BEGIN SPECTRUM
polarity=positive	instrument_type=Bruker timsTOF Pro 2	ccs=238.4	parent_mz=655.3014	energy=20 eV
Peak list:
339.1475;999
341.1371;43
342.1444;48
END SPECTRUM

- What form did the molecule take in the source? [2M+Na]+
- Top-ranked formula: C13H24N4O3S
- Formula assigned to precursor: C26H48N8NaO6S2+
